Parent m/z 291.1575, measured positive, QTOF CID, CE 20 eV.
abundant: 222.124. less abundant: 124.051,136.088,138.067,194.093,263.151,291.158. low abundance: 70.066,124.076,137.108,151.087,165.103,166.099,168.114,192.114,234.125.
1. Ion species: [M+H]+
2. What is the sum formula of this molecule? C13H18N6O2
3. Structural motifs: amide, pyrrolidine
4. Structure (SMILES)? O=C(CCn1ccnn1)N1CCCC1c1noc(CC)n1
